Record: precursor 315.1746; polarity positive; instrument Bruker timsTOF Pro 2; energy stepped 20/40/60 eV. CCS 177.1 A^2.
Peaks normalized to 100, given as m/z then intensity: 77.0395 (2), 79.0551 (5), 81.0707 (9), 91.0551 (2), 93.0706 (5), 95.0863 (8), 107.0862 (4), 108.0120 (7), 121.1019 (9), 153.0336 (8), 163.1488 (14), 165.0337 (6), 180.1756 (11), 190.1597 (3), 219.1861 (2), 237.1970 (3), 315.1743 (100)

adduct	[M+H]+
candidate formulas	C15H26N2O3S (+2.9 ppm), C12H25ClF2N4O (-3.7 ppm), C8H23FN8O2S (+7.8 ppm); 32 CHNOPSFCl formulas within 10 ppm
formula	C15H26N2O3S
fragments	180.1756 C12H22N+; 163.1488 C12H19+; 121.1019 C9H13+; 95.0863 C7H11+; 81.0707 C6H9+
rdbe	4
smiles	O=S(C)(=O)NCC(=O)N1CCCC1CC1CC2CCC1C2
